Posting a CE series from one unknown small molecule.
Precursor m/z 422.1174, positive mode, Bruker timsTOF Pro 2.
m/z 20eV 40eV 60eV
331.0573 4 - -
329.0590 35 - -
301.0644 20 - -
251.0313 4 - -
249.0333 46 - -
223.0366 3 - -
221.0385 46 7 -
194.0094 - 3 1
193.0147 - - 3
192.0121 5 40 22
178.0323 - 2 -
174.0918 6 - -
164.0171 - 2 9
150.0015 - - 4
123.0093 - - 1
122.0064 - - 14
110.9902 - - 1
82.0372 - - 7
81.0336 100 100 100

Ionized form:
[M+H]+
Determine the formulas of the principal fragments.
329.0590 C16H13N2O4S+; 301.0644 C15H13N2O3S+; 192.0121 C9H6NO2S+; 122.0064 C6H4NS+; 81.0336 C5H5O+
Molecular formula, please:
C22H19N3O4S
Tentative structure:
Cc1oc(-c2cccs2)nc1C(=O)N(CC(=O)Nc1ccccc1)Cc1ccco1
